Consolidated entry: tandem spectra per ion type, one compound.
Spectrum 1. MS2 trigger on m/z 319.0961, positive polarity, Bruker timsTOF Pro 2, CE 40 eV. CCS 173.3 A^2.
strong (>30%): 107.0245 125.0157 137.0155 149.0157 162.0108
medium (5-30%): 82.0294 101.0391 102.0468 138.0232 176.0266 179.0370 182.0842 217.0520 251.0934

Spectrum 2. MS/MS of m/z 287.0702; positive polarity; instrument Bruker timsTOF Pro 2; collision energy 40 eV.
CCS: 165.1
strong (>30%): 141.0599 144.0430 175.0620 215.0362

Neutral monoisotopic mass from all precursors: 318.0888 from 319.0961 as [M+H]+; 318.0891 from 287.0702 as [M+H-CH3OH]+.
What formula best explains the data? C15H15ClN4O2
Fragmentation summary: from the [M+H]+ precursor, 149.0157 C9H6Cl+; 138.0232 C8H7Cl+; 137.0155 C8H6Cl+; 125.0157 C7H6Cl+; 102.0468 C8H6+
Output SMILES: COC(CNc1ncnc2onc(C)c12)c1ccc(Cl)cc1
